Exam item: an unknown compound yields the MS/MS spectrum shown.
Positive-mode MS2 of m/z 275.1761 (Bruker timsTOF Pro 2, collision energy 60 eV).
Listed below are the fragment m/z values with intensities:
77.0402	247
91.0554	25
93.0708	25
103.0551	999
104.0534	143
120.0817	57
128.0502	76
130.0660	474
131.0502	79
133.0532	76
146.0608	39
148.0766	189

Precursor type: [M+H]+. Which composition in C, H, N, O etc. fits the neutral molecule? C16H22N2O2. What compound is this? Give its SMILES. C1CCC(CC(=O)NC2CCCc3[nH]c(=O)ccc32)C1. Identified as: 2-cyclopentyl-N-(2-oxo-1,2,5,6,7,8-hexahydroquinolin-5-yl)acetamide.
